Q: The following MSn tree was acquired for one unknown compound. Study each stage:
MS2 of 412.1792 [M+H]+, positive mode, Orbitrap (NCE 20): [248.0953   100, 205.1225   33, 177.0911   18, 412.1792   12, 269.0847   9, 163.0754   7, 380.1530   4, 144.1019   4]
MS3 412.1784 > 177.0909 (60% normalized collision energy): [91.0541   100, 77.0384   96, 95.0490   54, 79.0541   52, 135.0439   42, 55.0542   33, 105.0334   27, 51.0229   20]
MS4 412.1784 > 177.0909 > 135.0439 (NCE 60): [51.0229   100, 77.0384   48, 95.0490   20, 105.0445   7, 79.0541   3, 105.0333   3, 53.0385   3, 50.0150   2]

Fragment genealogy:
C20H30NO6S+ -(C9H17NO4S)-> C11H13O2+ -(C3H6)-> C8H7O2+
{"formula": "C20H29NO6S", "smiles": "COC(=O)C1CCN(S(=O)(=O)CCCOc2cccc3c2OC(C)(C)C3)CC1"}
